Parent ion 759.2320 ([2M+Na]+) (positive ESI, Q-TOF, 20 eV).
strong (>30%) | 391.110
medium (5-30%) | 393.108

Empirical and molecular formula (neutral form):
C17H21FN2O4S
